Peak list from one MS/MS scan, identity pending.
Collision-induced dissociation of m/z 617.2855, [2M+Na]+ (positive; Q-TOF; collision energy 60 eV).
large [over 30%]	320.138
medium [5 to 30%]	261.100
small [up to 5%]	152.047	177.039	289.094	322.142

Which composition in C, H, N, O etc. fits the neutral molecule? C17H19N3O2
Annotated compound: N-[1-(methylcarbamoyl)cyclopentyl]isoquinoline-1-carboxamide
Give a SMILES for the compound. CNC(=O)C1(NC(=O)c2nccc3ccccc23)CCCC1
